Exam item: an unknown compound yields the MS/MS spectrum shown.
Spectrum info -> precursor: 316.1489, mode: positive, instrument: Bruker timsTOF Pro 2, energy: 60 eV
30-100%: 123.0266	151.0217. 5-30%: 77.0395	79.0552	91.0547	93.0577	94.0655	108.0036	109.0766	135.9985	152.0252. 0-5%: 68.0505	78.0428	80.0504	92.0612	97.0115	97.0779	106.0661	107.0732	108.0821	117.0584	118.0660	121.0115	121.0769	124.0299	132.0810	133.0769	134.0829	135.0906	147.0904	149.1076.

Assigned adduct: [M+H]+. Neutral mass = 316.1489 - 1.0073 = 315.1416 Da.
A 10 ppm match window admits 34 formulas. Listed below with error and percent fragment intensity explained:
C14H22FN3O2S -0.2 ppm, 96%
C15H26NO2PS -1.8 ppm, 95%
C17H21N3OS +3.5 ppm, 98%
C13H21N3O6 -4.5 ppm, 94%
Equal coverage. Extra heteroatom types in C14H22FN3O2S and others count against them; C17H21N3OS stands (+3.5 ppm, RDBE 9).
Fragment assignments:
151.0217 C8H7OS+, loss of C9H15N3
123.0266 C7H7S+, loss of C10H15N3O
108.0036 C6H4S+, loss of C11H18N3O
79.0552 C6H7+, loss of C11H15N3OS
77.0395 C6H5+, loss of C11H17N3OS; phenyl
Substructure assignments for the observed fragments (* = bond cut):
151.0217 *C(=O)c1ccccc1SC
123.0266 *c1ccccc1SC
108.0036 *Sc1ccccc1*
79.0552 *c1ccccc1*
Identified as CSc1ccccc1C(=O)N1CCCC1c1c(C)n[nH]c1C (molecular formula C17H21N3OS).
